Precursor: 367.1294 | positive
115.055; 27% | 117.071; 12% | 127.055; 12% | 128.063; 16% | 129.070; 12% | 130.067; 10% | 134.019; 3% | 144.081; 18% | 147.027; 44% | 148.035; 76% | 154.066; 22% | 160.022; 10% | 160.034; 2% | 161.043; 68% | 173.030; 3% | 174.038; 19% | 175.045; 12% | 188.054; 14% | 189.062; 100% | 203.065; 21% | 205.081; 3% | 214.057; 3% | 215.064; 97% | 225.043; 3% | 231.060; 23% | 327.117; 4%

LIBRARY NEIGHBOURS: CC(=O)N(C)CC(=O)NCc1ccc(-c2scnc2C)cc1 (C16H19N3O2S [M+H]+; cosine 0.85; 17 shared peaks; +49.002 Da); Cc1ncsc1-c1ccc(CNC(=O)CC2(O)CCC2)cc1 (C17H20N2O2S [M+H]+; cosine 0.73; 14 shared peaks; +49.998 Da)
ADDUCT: [M+H]+
NEUTRAL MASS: 366.1214
FORMULA: C18H20F2N2O2S
GROUPS: amide, alcohol, benzene ring, thiazole
SMILES: Cc1ncsc1-c1ccc(CNC(=O)C(F)(F)C2(O)CCCC2)cc1
NAME: 2,2-difluoro-2-(1-hydroxycyclopentyl)-N-{[4-(4-methyl-1,3-thiazol-5-yl)phenyl]methyl}acetamide
INSTRUMENT: Bruker timsTOF Pro 2
COLLISION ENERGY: 60 eV
CCS: 194.9
